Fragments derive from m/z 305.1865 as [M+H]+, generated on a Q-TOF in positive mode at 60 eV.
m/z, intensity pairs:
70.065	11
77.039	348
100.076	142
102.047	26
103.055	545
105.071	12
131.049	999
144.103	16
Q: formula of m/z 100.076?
C5H10NO+
Identify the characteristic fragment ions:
100.076 = methylene-morpholinium; 77.039 = phenyl
Which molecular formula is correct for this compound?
C17H24N2O3
Note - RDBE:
7
Structure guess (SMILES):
CN(Cc1coc2ccccc12)CC(O)CN1CCOCC1
